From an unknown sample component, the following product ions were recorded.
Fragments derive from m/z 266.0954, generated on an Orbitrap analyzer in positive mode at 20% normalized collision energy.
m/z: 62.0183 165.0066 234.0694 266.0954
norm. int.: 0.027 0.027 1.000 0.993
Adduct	[M+H]+
Formula	C12H15N3O2S
Smiles	CCCSc1ccc2nc(NC(=O)OC)[nH]c2c1
Name	albendazole
